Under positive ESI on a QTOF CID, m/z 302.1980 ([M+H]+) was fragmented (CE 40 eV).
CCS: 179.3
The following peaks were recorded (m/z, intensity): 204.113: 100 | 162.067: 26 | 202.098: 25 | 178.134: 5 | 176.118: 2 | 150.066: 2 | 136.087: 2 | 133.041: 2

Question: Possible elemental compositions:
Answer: C16H23N5O (+1.5 ppm), C13H24FN5O2 (-2.3 ppm), C15H27NO5 (+6.0 ppm), C10H25F2N5O3 (-6.1 ppm); 10 CHNOPSFCl formulas within 10 ppm
Question: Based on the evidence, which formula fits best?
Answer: C16H23N5O
Question: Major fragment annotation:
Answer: 204.113 C11H14N3O+, 202.098 C11H12N3O+, 162.067 C8H8N3O+
Question: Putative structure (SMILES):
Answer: CCC(CC#N)NC(=O)Nc1ccc(N2CCCC2)nc1C
